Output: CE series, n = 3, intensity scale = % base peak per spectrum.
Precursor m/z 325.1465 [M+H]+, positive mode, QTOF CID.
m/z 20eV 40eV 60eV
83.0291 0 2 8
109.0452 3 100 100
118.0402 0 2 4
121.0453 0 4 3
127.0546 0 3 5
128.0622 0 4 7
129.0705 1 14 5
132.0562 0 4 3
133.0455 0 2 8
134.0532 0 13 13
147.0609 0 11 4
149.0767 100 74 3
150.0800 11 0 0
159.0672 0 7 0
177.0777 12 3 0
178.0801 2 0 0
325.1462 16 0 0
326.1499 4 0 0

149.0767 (C10H10F+) dominates at low energy and 109.0452 (C7H6F+) at high energy.
Elemental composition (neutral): C18H17FN4O. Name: N-[cyclopropyl(4-fluorophenyl)methyl]-N-methylimidazo[1,2-a]pyrazine-8-carboxamide. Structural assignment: CN(C(=O)c1nccn2ccnc12)C(c1ccc(F)cc1)C1CC1.
